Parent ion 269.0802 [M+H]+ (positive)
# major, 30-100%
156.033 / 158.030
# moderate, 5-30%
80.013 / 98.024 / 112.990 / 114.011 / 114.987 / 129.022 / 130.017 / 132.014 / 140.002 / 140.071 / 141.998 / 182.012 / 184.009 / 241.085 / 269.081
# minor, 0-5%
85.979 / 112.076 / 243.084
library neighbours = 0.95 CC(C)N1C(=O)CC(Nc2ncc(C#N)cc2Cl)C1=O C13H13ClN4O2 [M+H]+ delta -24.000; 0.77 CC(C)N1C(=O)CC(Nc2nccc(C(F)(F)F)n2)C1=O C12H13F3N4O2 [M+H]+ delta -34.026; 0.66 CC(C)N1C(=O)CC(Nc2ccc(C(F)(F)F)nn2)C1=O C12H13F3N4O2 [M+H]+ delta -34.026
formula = C11H13ClN4O2
precursor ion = C11H14ClN4O2+
fragments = 156.033 C6H7ClN3+; 130.017 C4H5ClN3+; 112.990 C4H2ClN2+
smiles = CC(C)N1C(=O)CC(Nc2ncc(Cl)cn2)C1=O
instrument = Bruker timsTOF Pro 2
collision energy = stepped 20/40/60 eV
ccs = 158.1
